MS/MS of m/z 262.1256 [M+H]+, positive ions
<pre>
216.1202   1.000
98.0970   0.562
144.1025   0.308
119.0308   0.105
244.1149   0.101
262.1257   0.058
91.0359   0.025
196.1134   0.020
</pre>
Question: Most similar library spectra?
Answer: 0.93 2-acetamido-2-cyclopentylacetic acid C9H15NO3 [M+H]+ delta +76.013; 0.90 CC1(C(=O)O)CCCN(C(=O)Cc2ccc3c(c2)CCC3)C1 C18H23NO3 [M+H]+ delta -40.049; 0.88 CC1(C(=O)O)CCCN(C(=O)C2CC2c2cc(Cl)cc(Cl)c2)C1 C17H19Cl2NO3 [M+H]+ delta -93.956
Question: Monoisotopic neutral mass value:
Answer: 261.1176
Question: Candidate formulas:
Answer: C12H17F2NO3 (+2.6 ppm), C10H19F4NS (+3.4 ppm), C7H18ClF2N5O (+5.9 ppm), C15H16FNO2 (+7.0 ppm); 10 CHNOPSFCl formulas within 10 ppm
Question: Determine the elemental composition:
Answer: C12H17F2NO3
Question: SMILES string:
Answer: CC1CCCN(C(=O)C2CC(F)(F)C2)C1C(=O)O
Question: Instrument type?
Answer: Bruker timsTOF Pro 2
Question: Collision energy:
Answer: 20 eV
Question: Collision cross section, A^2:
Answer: 153.1
